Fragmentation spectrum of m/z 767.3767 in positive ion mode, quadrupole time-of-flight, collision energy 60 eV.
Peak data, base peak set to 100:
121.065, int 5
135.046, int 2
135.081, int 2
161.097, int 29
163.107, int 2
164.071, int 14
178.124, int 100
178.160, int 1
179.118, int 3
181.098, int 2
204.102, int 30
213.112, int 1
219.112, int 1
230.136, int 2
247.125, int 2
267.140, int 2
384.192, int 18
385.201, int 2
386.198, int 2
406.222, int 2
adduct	[2M+H]+
neutral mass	383.1845
formula	C21H25N3O4
groups	amide; methoxy; urea; benzene ring; pyrrolidine
smiles	COc1ccccc1C1CCN(C(=O)NCc2cccc(OCC(N)=O)c2)C1
